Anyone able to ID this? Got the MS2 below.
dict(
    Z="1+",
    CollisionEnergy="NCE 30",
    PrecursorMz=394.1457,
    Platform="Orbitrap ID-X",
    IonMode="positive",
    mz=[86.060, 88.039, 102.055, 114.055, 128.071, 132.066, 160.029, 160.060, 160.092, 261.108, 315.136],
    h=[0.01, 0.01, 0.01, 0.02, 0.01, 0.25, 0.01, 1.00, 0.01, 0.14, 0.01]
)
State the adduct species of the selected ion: [M+H]+. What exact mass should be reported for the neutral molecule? 393.1383. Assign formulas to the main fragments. 261.108 C10H17N2O6+, 160.060 C6H10NO4+, 132.066 C5H10NO3+. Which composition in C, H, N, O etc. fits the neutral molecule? C14H23N3O10. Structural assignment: O=C(O)CN(CCN(CC(=O)O)CC(=O)O)CCN(CC(=O)O)CC(=O)O. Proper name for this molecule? Pentetic acid.
